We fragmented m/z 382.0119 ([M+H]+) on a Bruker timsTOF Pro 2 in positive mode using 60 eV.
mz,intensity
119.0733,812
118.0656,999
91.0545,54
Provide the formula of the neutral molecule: C16H16BrNO3S
What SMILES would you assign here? CCOc1ccc(Br)cc1S(=O)(=O)N1CCc2ccccc21
